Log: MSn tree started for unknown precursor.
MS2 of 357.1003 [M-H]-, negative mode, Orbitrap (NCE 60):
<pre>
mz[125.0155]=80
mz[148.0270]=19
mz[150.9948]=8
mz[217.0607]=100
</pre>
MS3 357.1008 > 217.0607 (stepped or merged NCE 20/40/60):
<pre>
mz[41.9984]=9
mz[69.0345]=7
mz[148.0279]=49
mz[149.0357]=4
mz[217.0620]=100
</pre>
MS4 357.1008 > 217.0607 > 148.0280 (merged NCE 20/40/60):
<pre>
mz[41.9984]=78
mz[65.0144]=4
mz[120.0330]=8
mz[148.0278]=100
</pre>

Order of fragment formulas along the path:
C19H18ClN2O3- -(C8H9Cl)-> C11H9N2O3-
Question: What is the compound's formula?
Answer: C19H19ClN2O3
Question: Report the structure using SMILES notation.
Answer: Clc1ccc(CC(=O)Nc2ccc(OC)c(N3CCCC3=O)c2)cc1
Question: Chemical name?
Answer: 2-(4-chlorophenyl)-N-[4-methoxy-3-(2-oxopyrrolidin-1-yl)phenyl]acetamide
